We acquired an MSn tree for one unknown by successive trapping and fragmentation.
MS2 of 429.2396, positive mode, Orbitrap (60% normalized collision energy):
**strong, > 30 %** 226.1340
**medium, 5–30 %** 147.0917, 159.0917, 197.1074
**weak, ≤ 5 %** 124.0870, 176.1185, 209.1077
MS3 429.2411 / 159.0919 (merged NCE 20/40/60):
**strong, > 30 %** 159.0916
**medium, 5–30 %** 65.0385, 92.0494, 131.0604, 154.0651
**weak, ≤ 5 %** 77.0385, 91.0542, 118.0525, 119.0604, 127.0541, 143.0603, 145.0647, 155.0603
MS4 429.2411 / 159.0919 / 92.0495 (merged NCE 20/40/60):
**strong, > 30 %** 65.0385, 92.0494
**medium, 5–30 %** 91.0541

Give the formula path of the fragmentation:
C25H29N6O+, minus C15H18N4O gives C10H11N2+, minus C4H5N gives C6H6N+
adduct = [M+H]+
formula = C25H28N6O
class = Amino acids, peptides, and analogues
smiles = Cc1cc(C)nc(NC(Cc2ccccc2)C(=O)NCCc2nc3ccccc3n2C)n1
